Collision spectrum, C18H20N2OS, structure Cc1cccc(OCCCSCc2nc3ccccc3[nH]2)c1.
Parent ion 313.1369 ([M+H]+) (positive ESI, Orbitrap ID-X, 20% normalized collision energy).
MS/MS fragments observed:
mz,intensity,formula
131.0600,45,C8H7N2+
205.0792,4,C11H13N2S+
219.0949,19,
313.1369,100,C18H21N2OS+
